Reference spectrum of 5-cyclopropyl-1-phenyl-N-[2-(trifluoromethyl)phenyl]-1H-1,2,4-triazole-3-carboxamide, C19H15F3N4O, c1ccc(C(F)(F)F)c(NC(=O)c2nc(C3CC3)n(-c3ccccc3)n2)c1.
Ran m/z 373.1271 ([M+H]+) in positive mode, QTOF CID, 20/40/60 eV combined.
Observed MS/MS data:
{"mz_values": [65.0391,77.0389,89.0390,90.0342,117.0452,145.0401,212.0826,333.1151,353.1210,373.1281], "intensity_values": [0.02,0.16,0.07,0.06,0.35,0.04,1.00,0.08,0.03,0.46], "ann": ["","C6H5+","","C6H4N+","","","C12H10N3O+","C19H14FN4O+","C19H15F2N4O+","C19H16F3N4O+"]}
CCS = 188.2
